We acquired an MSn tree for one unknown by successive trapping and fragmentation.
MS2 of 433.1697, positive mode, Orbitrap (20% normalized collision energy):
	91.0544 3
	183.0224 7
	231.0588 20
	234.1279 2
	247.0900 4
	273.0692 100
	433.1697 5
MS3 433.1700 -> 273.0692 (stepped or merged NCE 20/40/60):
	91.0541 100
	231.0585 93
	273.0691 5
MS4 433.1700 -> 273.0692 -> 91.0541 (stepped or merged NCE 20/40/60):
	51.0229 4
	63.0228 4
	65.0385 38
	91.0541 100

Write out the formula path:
C24H25N4O2S+ -(C10H12N2)-> C14H13N2O2S+ -(C7H6N2O2S)-> C7H7+
Q: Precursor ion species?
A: [M+H]+
Q: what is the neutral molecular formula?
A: C24H24N4O2S
Q: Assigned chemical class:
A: Indoles and derivatives / Indoles
Q: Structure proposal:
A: CC(=O)N(Cc1ccccc1)c1nc(C)c(C(=O)NCCc2c[nH]c3ccccc23)s1
Q: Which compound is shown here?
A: 2-[acetyl(benzyl)amino]-N-[2-(1H-indol-3-yl)ethyl]-4-methyl-1,3-thiazole-5-carboxamide
